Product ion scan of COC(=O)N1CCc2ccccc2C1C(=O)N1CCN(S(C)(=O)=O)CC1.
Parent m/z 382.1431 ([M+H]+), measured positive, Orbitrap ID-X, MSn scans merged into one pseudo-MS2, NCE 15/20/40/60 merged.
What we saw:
42.0338 14 C2H4N+
89.0385 4 C7H5+
115.0541 6 C9H7+
117.0698 6 C9H9+
130.0650 14 C9H8N+
131.0728 27 C9H9N+
146.0963 15 C10H12N+
190.0861 100 C11H12NO2+
